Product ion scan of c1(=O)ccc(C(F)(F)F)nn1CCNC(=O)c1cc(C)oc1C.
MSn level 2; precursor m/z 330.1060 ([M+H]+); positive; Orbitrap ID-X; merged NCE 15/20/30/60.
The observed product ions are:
123.044 100
330.106 23
81.033 16
43.018 8
53.038 6
234.048 4
166.086 3
95.049 2
